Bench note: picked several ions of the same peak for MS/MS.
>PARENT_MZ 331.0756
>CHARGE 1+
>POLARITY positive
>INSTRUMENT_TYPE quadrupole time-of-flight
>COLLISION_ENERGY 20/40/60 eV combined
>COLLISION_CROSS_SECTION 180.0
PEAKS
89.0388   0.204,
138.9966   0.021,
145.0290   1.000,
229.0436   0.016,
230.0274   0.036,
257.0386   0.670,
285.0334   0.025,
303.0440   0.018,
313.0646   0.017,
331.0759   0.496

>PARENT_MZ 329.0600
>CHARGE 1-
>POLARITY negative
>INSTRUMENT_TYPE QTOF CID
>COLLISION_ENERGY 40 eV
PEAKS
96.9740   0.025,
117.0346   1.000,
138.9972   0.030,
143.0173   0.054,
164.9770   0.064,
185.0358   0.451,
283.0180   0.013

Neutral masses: 330.0683 from 331.0756 as [M+H]+, 330.0673 from 329.0600 as [M-H]-.
formula	C16H14N2O4S
fragments	from the [M-H]- precursor, 164.9770 C6HN2O2S-; 117.0346 C8H5O-
class	Organoheterocyclic compounds / Benzofurans
smiles	CCOC(=O)Cc1csc(NC(=O)c2cc3ccccc3o2)n1
